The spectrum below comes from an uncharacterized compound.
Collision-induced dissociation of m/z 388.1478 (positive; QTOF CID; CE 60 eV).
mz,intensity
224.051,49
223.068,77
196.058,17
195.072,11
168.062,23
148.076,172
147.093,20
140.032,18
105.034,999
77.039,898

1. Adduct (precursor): [M+H]+
2. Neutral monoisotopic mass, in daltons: 387.1394
3. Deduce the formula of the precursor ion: C20H20F2N3O3+
4. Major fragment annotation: 148.076 C9H10NO+, 105.034 C7H5O+, 77.039 C6H5+
5. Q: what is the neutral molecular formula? C20H19F2N3O3
6. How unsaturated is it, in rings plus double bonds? 12
7. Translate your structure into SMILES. O=C(NCCNC(=O)C1CCN(c2ccc(F)c(F)c2)C1=O)c1ccccc1
